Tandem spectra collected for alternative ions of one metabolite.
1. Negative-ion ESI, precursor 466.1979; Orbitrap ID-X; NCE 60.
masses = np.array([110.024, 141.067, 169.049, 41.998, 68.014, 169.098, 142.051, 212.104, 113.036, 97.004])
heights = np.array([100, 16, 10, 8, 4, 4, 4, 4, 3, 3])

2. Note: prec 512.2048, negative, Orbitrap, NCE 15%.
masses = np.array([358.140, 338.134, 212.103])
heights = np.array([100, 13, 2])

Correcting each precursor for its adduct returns 467.2052 from 466.1979 as [M-H]-; 467.2066 from 512.2048 as [M+HCOO]-.
- Formula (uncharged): C22H30FN3O7
- Main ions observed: from the [M-H]- precursor, 169.098 C8H13N2O2-; 141.067 C6H9N2O2-; 110.024 C5H4NO2-; 68.014 C3H2NO-; 41.998 CNO-
- SMILES: COC(=O)CC(NC(=O)C(C)NC(=O)C(NC(=O)OCc1ccccc1)C(C)C)C(=O)CF
